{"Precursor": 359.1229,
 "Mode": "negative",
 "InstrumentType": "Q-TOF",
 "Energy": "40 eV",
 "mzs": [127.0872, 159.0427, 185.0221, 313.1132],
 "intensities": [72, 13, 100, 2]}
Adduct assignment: [M+HCOO]-. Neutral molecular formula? C15H17F3N2O2. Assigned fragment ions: 185.0221 C9H4F3O-, 159.0427 C8H6F3-, 127.0872 C6H11N2O-. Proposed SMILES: C1C(C(N)=O)CCCN1C(=O)Cc1cccc(C(F)(F)F)c1. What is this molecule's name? 1-{2-[3-(trifluoromethyl)phenyl]acetyl}piperidine-3-carboxamide.
